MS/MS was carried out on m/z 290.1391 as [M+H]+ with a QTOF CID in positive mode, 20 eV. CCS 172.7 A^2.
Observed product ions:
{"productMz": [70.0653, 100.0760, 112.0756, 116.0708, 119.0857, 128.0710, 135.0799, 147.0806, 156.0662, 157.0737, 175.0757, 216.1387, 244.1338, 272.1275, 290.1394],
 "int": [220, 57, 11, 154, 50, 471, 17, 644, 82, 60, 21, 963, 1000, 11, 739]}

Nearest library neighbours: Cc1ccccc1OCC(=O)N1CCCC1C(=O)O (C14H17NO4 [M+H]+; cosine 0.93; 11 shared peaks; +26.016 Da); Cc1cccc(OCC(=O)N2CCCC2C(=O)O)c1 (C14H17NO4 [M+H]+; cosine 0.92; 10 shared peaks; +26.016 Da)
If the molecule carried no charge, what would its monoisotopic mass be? 289.1314
Formula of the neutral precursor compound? C16H19NO4
Ion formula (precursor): C16H20NO4+
Can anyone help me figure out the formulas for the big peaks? 244.1338 C15H18NO2+; 216.1387 C14H18NO+; 157.0737 C7H11NO3+; 156.0662 C7H10NO3+; 147.0806 C10H11O+; 128.0710 C6H10NO2+; 116.0708 C5H10NO2+; 70.0653 C4H8N+
Predicted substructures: carboxylic acid; amide; benzene ring; pyrrolidine
Assigned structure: O=C(O)C1CCCN1C(=O)COc1ccc2c(c1)CCC2
